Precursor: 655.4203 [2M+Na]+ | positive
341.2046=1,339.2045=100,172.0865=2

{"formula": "C19H28N2O2", "fragments": "339.2045 C19H28N2NaO2+", "instrument": "Bruker timsTOF Pro 2", "collision_energy": "40 eV", "ccs": "256.6"}
